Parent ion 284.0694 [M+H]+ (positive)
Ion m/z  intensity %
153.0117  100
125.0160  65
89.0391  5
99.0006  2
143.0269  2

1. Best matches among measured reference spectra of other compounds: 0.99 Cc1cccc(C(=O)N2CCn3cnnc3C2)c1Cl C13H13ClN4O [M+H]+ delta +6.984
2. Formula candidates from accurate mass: C13H14ClNO4 (+3.5 ppm), C10H11FN5O2P (-4.6 ppm), C7H6F5N7 (+5.8 ppm); 40 CHNOPSFCl formulas within 10 ppm
3. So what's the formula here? C13H14ClNO4
4. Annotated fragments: 153.0117 C8H6ClO+; 125.0160 C7H6Cl+; 89.0391 C7H5+
5. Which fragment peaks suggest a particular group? 125.0160 = chlorobenzyl
6. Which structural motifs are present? carboxylic acid; amide; benzene ring; morpholine; aryl chloride
7. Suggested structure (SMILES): Cc1cc(C(=O)N2CCOC(C(=O)O)C2)ccc1Cl
8. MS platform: Bruker timsTOF Pro 2
9. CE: 40 eV
10. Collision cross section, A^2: 161.5
